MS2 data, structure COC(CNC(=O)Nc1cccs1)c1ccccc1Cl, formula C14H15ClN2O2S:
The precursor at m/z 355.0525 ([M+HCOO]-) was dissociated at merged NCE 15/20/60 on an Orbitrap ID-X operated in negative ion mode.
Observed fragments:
big peaks: 309.0461 [C14H14ClN2O2S-]
mid-size peaks: 41.9980 [CNO-] 44.9976 98.0064 [C4H4NS-] 152.0264 277.0198 [C13H10ClN2OS-]
small peaks: 141.0120
